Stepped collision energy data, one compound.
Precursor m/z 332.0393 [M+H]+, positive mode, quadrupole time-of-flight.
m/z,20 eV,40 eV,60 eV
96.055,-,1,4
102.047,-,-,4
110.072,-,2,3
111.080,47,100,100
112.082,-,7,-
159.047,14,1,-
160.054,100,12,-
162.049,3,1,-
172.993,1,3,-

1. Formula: C13H15Cl2N3OS
2. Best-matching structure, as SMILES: Cc1nnc(CS(=O)C(C)c2ccc(Cl)c(Cl)c2)n1C
